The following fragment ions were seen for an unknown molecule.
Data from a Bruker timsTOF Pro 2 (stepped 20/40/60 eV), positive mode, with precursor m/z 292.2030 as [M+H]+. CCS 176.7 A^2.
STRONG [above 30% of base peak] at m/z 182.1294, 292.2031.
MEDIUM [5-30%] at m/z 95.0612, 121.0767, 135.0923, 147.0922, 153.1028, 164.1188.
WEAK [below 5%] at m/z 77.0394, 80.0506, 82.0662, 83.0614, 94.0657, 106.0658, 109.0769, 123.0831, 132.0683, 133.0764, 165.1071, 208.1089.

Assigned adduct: [M+H]+. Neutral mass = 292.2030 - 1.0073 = 291.1957 Da.
With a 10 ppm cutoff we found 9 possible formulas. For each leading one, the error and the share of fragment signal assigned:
C9H25N9S +1.2 ppm, 17%
C16H25N3O2 +3.6 ppm, 92%
C11H23F2N7 -8.8 ppm, 18%
C9H22FN9O +8.9 ppm, 63%
Fragment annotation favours C16H25N3O2, with a +3.6 ppm error and RDBE of 6.
Going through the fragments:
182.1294 C9H16N3O+, loss of C7H10O
164.1188 C9H14N3+, loss of C7H12O2
153.1028 C8H13N2O+, loss of C8H13NO
135.0923 C8H11N2+, loss of C8H15NO2
95.0612 C5H7N2+, loss of C11H19NO2
The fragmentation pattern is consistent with Cn1cc(C2CN(C(=O)CCC3CCC3)CC2CO)cn1, formula C16H25N3O2.
